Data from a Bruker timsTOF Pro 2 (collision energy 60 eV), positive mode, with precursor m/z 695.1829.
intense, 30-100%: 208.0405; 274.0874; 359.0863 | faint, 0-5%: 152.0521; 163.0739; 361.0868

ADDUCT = [2M+Na]+
NEUTRAL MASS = 336.0966
FORMULA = C16H20N2O2S2
NAME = 3-ethyl-N-[1-(1,3-thiazol-2-yl)cyclopentyl]benzene-1-sulfonamide
SMILES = CCc1cccc(S(=O)(=O)NC2(c3nccs3)CCCC2)c1
